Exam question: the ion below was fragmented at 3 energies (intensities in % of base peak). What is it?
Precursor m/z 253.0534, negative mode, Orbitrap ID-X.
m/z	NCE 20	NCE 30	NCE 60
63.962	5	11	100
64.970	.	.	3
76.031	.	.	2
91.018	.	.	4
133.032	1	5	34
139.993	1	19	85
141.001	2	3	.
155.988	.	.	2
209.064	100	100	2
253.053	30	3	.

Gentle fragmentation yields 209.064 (C11H13O2S-) as the main ion, while stronger fragmentation makes 63.962 (O2S-) the main ion.
Ionization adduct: [M-H]-
Interpreted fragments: 209.064 C11H13O2S-; 139.993 C6H4O2S-; 133.032 C5H9O2S-; 63.962 O2S-
What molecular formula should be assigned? C12H14O4S
What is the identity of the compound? 4-(cyclopentanesulfonyl)benzoic acid
Can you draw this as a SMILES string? O=C(O)c1ccc(S(=O)(=O)C2CCCC2)cc1
